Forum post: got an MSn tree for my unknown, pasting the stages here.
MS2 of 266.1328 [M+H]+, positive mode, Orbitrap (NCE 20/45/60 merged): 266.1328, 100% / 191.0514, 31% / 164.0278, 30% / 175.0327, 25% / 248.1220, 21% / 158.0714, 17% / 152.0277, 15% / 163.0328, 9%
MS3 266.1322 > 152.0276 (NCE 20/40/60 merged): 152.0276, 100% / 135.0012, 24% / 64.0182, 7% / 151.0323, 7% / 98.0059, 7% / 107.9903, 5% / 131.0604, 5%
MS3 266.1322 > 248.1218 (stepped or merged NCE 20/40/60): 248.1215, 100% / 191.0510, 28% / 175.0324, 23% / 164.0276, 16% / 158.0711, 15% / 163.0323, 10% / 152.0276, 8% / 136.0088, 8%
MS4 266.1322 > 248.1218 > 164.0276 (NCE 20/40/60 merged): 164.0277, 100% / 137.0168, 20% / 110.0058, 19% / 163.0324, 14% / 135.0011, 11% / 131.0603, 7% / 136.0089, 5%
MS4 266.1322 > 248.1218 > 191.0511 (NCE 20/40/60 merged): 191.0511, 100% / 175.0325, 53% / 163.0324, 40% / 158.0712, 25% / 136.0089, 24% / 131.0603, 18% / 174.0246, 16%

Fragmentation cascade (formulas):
C13H20N3OS+ -(C7H14O)-> C6H6N3S+
C13H20N3OS+ -(H2O)-> C13H18N3S+ -(C6H12)-> C7H6N3S+
C13H20N3OS+ -(H2O)-> C13H18N3S+ -(C4H9)-> C9H9N3S+
Formula	C13H19N3OS
Smiles	c1cc2ncnc(NCC(O)CC(C)(C)C)c2s1
Name	4,4-dimethyl-1-({thieno[3,2-d]pyrimidin-4-yl}amino)pentan-2-ol
